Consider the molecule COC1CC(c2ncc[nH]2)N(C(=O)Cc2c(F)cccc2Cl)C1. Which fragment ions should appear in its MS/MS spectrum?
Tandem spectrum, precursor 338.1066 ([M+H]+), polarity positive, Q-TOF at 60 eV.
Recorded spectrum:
68.051 10 C4H6N+
69.046 12 C3H5N2+
74.061 5 C3H8NO+
78.035 16
95.061 6
100.077 3 C5H10NO+
107.030 6 C7H4F+
107.061 3
108.037 4 C7H5F+
116.991 3
119.061 72
143.007 100 C7H5ClF+
